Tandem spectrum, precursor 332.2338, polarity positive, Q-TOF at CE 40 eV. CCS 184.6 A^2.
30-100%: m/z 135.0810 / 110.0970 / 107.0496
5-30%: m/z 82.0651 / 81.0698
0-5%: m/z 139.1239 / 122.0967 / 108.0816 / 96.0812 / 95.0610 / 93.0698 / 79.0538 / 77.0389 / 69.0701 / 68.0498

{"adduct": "[M+H]+", "formula": "C19H29N3O2", "smiles": "CCOc1ccc(CN(C)C(=O)CNC2CCNC23CCC3)cc1"}
